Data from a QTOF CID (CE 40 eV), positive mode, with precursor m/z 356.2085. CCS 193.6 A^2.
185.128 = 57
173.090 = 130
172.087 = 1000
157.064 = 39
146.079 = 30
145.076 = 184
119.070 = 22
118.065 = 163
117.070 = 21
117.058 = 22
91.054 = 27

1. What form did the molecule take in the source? [M+H]+
2. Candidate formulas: C19H25N5O2 (+1.1 ppm), C18H30ClN3O2 (-4.0 ppm), C14H25F4N5O (+4.8 ppm), C18H29NO6 (+4.9 ppm); 33 CHNOPSFCl formulas within 10 ppm
3. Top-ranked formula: C19H25N5O2
4. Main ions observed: 172.087 C10H10N3+; 145.076 C9H9N2+; 118.065 C8H8N+
5. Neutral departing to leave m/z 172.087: C9H16N2O2
6. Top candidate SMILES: CC(NCC(O)CC1(C#N)CCOCC1)c1ccc(-n2cncn2)cc1
